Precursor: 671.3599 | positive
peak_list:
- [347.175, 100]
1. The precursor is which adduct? [2M+Na]+
2. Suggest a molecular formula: C17H25FN2O3
3. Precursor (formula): C34H50F2N4NaO6+
4. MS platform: Bruker timsTOF Pro 2
5. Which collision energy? stepped 20/40/60 eV
6. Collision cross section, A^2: 252.1
